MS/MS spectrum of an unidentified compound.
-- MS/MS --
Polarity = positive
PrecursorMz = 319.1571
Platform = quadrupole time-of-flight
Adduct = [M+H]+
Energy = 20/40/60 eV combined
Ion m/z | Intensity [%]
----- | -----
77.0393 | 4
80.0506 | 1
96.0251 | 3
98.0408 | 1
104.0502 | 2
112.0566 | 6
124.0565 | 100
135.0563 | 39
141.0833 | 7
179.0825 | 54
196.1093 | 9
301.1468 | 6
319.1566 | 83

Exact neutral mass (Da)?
318.1492
Label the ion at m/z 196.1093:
C9H14N3O2+
Elemental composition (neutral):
C16H19FN4O2
Rings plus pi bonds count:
9
Groups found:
amide; pyridine; pyrazole; aryl fluoride
Assigned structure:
CC1Cc2c(C(=O)NCCc3ncccc3F)n[nH]c2C(C)O1
